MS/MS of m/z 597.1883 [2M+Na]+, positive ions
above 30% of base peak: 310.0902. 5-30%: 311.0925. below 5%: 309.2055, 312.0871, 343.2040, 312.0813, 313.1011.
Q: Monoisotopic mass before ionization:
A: 287.0991
Q: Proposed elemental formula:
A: C13H18FNO3S
Q: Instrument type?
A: Bruker timsTOF Pro 2
Q: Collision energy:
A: 20 eV
Q: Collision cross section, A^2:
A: 243.3
